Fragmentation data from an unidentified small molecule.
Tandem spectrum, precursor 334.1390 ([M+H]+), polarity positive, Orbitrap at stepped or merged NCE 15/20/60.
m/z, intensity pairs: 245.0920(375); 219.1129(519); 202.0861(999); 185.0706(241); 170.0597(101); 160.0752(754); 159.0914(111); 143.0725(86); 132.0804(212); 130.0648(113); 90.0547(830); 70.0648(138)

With [M+H]+ as the ion type, we get M = 334.1390 - 1.0073 = 333.1317.
Note: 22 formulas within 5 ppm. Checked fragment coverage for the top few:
C11H20ClN7O3 +0.3 ppm, 69%
C10H20N7O4P +0.9 ppm, 100%
C14H21F2N3O2S -1.6 ppm, 70%
C16H19N3O5 -2.2 ppm, 100%
C9H25ClN5O4P -4.6 ppm, 83%
Result: C16H19N3O5 (-2.2 ppm, RDBE 9). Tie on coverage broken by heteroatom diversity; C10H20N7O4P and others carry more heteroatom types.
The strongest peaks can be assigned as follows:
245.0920 C13H13N2O3+, loss of C3H7NO2
219.1129 C12H15N2O2+, loss of C4H5NO3
202.0861 C12H12NO2+, loss of C4H8N2O3
160.0752 C10H10NO+, loss of C6H10N2O4
90.0547 C3H8NO2+, loss of C13H12N2O3
The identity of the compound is COC(=O)CNC(=O)NC(Cc1c[nH]c2ccccc12)C(=O)OC, formula C16H19N3O5.
Stereo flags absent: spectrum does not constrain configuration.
